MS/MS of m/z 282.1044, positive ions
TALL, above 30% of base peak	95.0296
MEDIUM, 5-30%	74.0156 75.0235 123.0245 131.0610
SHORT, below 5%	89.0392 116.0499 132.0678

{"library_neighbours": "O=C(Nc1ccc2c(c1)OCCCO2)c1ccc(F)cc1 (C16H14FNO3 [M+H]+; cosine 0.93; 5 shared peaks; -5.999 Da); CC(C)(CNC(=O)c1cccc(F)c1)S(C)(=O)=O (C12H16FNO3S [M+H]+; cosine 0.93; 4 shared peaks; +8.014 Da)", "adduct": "[M+H]+", "neutral_mass": "281.0964", "candidate_formulas": "C16H12FN3O (+2.4 ppm), C5H15ClF3N7O (-2.7 ppm), C11H21ClNO3P (+8.4 ppm); 25 CHNOPSFCl formulas within 10 ppm", "formula": "C16H12FN3O", "precursor_ion": "C16H13FN3O+", "fragments": "123.0245 C7H4FO+; 95.0296 C6H4F+", "rdbe": "12", "groups": "amide, benzene ring, pyrazole, aryl fluoride", "smiles": "O=C(Nc1ccc(-c2cc[nH]n2)cc1)c1cccc(F)c1", "instrument": "Bruker timsTOF Pro 2", "collision_energy": "60 eV", "ccs": "174.6"}
